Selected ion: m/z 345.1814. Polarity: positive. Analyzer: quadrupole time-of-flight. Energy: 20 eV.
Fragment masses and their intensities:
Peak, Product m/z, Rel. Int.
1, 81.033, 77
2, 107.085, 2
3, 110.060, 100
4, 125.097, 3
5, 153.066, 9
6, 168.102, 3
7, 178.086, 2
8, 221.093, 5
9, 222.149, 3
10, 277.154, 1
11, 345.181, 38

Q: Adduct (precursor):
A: [M+H]+
Q: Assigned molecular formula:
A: C19H24N2O4
Q: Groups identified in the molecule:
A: urea; furan
Q: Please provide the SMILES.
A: O=C(NC1CCCC2OCCC12)N(Cc1ccco1)Cc1ccco1
